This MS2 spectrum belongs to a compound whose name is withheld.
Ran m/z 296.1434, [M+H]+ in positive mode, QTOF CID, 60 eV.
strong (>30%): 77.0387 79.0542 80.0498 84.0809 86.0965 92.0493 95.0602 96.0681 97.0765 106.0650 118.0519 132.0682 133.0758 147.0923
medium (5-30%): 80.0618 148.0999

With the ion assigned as [M+H]+, the free molecule has mass 296.1434 - 1.0073 = 295.1361.
Mass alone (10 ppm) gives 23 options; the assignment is C14H21N3O2S, error +2.3 ppm, RDBE 6.
Annotated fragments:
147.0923 C9H11N2+, loss of C5H11NO2S
133.0758 C8H9N2+, loss of C6H13NO2S
132.0682 C8H8N2+, loss of C6H14NO2S
97.0765 C5H9N2+, loss of C9H13NO2S
96.0681 C5H8N2+, loss of C9H14NO2S
95.0602 C5H7N2+, loss of C9H15NO2S
92.0493 C6H6N+, loss of C8H16N2O2S
86.0965 C5H12N+, loss of C9H10N2O2S
80.0498 C5H6N+, loss of C9H16N2O2S
Annotation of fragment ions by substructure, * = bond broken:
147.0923 *c1c(C)nn(CC#CC)c1C
97.0765 *c1c(C)nn(*)c1C
96.0681 *c1c(C)nn(*)c1C
95.0602 *c1c(C)nn(*)c1C
Best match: CC#CCn1nc(C)c(S(=O)(=O)N(CC)C2CC2)c1C [C14H21N3O2S]
